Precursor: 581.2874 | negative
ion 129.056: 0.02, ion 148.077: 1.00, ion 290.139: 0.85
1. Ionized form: [2M-H]-
2. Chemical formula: C16H21NO4
3. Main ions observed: 290.139 C16H20NO4-; 148.077 C9H10NO-
4. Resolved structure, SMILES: CCc1ccccc1C(=O)NCC1(C(=O)O)CCOCC1
5. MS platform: Bruker timsTOF Pro 2
6. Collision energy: 60 eV
7. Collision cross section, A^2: 232.4
